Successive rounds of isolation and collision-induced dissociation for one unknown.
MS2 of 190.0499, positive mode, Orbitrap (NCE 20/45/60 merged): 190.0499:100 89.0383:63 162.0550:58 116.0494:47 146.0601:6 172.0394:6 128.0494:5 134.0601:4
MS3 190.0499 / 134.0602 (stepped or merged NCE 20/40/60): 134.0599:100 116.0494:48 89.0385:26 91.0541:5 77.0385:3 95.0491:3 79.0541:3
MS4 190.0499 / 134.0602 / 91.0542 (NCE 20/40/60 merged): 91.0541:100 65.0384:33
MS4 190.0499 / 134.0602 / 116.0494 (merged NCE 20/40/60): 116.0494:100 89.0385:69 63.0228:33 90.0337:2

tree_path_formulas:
C10H8NO3+, minus C2O2 gives C8H8NO+, minus CHNO gives C7H7+
C10H8NO3+, minus C2O2 gives C8H8NO+, minus H2O gives C8H6N+
ADDUCT	[M+H]+
FORMULA	C10H7NO3
NAME	4-hydroxyisoquinoline-3-carboxylic acid
SMILES	O=C(O)c1ncc2ccccc2c1O
